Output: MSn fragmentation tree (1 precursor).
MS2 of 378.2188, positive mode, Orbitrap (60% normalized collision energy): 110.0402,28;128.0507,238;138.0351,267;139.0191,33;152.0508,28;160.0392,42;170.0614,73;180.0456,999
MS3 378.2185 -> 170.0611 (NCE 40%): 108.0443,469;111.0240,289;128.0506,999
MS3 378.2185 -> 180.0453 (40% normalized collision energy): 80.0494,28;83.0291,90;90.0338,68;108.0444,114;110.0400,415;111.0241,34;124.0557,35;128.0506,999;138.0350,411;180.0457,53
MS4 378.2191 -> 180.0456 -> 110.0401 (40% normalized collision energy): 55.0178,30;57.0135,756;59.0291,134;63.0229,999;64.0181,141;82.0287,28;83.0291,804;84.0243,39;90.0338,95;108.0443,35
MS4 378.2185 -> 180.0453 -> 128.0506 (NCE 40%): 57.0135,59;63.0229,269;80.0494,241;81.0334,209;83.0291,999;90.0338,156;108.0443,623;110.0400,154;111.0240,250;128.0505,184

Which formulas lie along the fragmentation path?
C20H29FN3O3+ -(C11H22N2O)-> C9H7FNO2+ -(C3H2O2)-> C6H5FN+
C20H29FN3O3+ -(C11H22N2O)-> C9H7FNO2+ -(C3O)-> C6H7FNO+
ADDUCT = [M+H]+
FORMULA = C20H28FN3O3
SMILES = CC(=O)Nc1cc(C(=O)N2CCC(CCN3CCOCC3)CC2)ccc1F
